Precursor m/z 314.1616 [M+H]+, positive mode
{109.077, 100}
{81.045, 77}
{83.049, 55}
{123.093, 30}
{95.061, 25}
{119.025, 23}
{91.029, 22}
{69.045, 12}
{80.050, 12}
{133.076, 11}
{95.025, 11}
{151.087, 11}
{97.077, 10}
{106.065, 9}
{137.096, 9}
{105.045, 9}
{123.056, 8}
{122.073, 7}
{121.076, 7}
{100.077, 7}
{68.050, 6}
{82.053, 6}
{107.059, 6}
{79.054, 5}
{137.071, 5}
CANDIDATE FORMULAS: C8H21ClFN9O (+0.5 ppm), C16H19N5O2 (+1.4 ppm), C14H24N3O3P (-3.8 ppm), C11H19F4N5O (+5.6 ppm); 26 CHNOPSFCl formulas within 10 ppm
FORMULA: C16H19N5O2
PRECURSOR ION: C16H20N5O2+
FRAGMENTS: 123.093 C7H11N2+, 109.077 C6H9N2+, 95.061 C5H7N2+, 83.049 C5H7O+, 81.045 C4H5N2+
GROUPS: amide, nitrile, pyrazole
SMILES: C1(c2cnn(CC)c2)OCCCC1NC(=O)c1cc(C#N)c[nH]1
NAME: 4-cyano-N-[(2R,3S)-2-(1-ethyl-1H-pyrazol-4-yl)oxan-3-yl]-1H-pyrrole-2-carboxamide
INSTRUMENT: Bruker timsTOF Pro 2
COLLISION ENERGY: 60 eV
CCS: 182.9
